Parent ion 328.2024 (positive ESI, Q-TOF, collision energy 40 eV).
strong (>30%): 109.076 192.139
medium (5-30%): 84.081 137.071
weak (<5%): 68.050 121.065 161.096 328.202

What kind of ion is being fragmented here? [M+H]+. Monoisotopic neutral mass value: 327.1947. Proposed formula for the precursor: C19H26N3O2+. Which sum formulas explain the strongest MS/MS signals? 192.139 C12H18NO+, 109.076 C6H9N2+, 84.081 C5H10N+. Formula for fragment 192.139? C12H18NO+. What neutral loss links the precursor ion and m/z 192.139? C7H8N2O. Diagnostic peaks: 84.081 = tetrahydropyridinium (piperidine type). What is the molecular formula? C19H25N3O2. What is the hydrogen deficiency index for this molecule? 9. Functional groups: amide; methoxy; benzene ring; piperidine; pyrazole. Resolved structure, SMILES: COc1cccc(C2CCN(C(=O)Cc3c(C)n[nH]c3C)CC2)c1.
